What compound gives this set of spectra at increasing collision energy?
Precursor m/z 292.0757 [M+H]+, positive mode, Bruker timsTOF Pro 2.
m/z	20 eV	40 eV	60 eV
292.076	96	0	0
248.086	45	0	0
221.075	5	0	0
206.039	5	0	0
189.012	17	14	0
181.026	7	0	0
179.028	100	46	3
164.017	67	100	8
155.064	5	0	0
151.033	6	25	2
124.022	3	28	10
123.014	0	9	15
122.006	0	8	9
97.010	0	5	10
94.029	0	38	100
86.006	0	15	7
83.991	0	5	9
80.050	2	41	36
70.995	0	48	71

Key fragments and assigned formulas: 248.086 C12H14N3OS+, 164.017 C8H6NOS+, 124.022 C6H6NS+, 123.014 C6H5NS+, 86.006 C3H4NS+. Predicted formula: C13H13N3O3S. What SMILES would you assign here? CCCc1nn(Cc2csc(-c3ccoc3)n2)c(=O)o1.
